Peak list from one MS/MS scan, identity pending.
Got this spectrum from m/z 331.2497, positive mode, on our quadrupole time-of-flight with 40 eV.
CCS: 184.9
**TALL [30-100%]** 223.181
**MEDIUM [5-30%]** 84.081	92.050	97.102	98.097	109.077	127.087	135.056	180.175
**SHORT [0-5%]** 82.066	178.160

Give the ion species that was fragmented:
[M+H]+
What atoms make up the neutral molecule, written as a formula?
C19H30N4O
Assigned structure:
C1CCCC(CN2CCC(NC(=O)NCc3ccccn3)CC2)C1
